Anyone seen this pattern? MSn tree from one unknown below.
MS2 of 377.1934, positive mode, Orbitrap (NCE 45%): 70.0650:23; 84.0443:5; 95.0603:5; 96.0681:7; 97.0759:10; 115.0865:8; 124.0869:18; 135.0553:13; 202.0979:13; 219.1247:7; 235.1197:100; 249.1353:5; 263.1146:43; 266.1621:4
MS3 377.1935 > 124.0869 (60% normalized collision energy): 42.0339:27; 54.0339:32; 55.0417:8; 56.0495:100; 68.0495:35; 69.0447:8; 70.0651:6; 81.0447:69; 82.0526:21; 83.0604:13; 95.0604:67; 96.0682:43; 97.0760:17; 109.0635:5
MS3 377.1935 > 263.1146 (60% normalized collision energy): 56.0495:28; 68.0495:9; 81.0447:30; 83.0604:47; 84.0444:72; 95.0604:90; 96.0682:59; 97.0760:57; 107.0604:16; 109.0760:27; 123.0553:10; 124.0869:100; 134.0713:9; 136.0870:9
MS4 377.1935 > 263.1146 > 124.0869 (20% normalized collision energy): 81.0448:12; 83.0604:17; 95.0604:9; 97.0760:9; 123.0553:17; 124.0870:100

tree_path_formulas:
C17H25N6O4+ -(C11H15N3O4)-> C6H10N3+
C17H25N6O4+ -(C5H10N2O)-> C12H15N4O3+ -(C6H5NO3)-> C6H10N3+
adduct: [M+H]+
formula: C17H24N6O4
smiles: Cn1cncc1CC(NC(=O)C1CCC(=O)N1)C(=O)N1CCCC1C(N)=O
